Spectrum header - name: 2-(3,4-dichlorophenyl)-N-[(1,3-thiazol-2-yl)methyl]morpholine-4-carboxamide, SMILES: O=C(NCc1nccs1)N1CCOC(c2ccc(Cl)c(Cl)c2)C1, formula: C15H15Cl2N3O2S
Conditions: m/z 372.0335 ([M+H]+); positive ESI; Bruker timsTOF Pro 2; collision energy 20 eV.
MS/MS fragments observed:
+++ (above 30% of base peak): m/z 141.013 [C5H5N2OS+] 232.029 [C10H12Cl2NO+]
++ (5-30%): m/z 98.007 [C4H4NS+] 372.034 [C15H16Cl2N3O2S+]
Collision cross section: 178.6
